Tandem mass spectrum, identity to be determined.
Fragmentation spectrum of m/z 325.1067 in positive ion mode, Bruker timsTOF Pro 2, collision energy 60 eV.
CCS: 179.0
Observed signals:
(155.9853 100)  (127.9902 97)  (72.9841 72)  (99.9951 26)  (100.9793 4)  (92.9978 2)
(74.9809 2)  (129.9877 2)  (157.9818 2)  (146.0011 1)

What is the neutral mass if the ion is [M+H]+? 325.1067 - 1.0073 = 324.0994 Da.
Mass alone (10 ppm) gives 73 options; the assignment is C14H17ClN4O3, error +1.6 ppm, RDBE 8.
Fragment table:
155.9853 C6H3ClNO2+, loss of C8H15N3O
127.9902 C5H3ClNO+, loss of C9H15N3O2
99.9951 C4H3ClN+, loss of C10H15N3O3
Give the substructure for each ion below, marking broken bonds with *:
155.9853 *Oc1ncc(C(*)=O)cc1Cl
127.9902 *Oc1ncc(*)cc1Cl
Answer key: 5-chloro-6-ethoxy-N-[(3-ethyl-1,2,4-oxadiazol-5-yl)methyl]-N-methylpyridine-3-carboxamide (C14H17ClN4O3); SMILES CCOc1ncc(C(=O)N(C)Cc2nc(CC)no2)cc1Cl
